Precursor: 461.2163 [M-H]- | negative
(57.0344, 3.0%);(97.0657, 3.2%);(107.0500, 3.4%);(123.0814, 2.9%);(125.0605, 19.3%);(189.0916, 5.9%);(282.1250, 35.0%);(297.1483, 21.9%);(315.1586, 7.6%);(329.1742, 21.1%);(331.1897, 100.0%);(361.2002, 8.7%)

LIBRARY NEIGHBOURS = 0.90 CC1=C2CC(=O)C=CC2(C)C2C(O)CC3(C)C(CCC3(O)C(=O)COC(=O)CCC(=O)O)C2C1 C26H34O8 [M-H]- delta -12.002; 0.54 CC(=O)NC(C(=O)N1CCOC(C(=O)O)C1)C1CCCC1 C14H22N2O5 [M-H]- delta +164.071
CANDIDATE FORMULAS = C27H28F2N4O (+1.0 ppm), C19H41ClFN2O3PS (-2.7 ppm), C25H34O8 (-3.9 ppm); 93 CHNOPSFCl formulas within 5 ppm
FORMULA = C25H34O8
FRAGMENTS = 361.2002 C21H29O5-; 331.1897 C20H27O4-; 329.1742 C20H25O4-; 315.1586 C19H23O4-; 297.1483 C19H21O3-; 282.1250 C18H18O3-; 189.0916 C12H13O2-; 125.0605 C7H9O2-
RDBE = 9
CLASS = Pregnane steroids
SMILES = C12(C)CC(O)C3C(CCC4=CC(=O)CCC43C)C1CCC2(O)C(=O)COC(=O)CCC(=O)O
NAME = hydrocortisone hemisuccinate
INSTRUMENT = Orbitrap ID-X, MSn scans merged into one pseudo-MS2
COLLISION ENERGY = merged NCE 15/20/40/60
